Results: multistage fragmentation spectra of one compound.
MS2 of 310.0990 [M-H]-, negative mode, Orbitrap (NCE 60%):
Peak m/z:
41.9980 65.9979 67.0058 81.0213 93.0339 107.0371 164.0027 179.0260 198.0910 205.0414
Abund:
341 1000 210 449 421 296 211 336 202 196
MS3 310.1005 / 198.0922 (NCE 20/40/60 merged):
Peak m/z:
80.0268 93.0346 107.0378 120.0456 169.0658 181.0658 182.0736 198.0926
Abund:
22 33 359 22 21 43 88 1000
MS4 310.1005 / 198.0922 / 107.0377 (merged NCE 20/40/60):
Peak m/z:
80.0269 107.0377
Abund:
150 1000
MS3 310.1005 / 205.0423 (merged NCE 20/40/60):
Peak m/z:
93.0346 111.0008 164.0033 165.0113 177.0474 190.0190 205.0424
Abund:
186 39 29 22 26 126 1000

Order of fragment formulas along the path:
C19H17ClNO-, minus C6H5Cl gives C13H12NO-, minus C7H7 gives C6H5NO-
C19H17ClNO-, minus C7H7N gives C12H10ClO-
Empirical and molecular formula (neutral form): C19H18ClNO. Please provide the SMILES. O=C1C=C(NCc2ccccc2)CC(c2ccc(Cl)cc2)C1. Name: 3-(benzylamino)-5-(4-chlorophenyl)cyclohex-2-en-1-one.
